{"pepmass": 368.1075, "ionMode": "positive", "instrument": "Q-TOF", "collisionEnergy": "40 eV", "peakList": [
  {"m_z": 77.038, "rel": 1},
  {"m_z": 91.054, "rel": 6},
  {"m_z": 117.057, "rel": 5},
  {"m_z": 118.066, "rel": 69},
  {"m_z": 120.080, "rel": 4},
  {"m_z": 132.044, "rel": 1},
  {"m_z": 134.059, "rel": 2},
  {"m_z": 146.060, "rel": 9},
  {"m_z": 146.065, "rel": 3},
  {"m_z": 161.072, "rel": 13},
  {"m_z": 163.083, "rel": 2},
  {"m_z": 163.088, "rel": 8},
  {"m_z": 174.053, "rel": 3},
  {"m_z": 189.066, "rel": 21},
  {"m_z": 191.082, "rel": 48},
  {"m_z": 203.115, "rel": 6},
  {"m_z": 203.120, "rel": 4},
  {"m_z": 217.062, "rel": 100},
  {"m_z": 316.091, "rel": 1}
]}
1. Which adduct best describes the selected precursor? [M+Na]+
2. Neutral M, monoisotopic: 345.1181
3. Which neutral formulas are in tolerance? C14H23N3O3S2 (+0.6 ppm), C22H19NOS (-1.3 ppm), C16H18F3NO4 (-1.5 ppm), C12H14F3N7O2 (+6.3 ppm); 68 CHNOPSFCl formulas within 10 ppm
4. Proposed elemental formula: C14H23N3O3S2
5. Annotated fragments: 217.062 C6H14N2NaO3S+, 163.088 C9H11N2O+
6. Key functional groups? sulfonamide; urea; piperidine; thiophene
7. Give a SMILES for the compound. N1(S(C)(=O)=O)CCC(NC(=O)NC(CC)c2cccs2)CC1
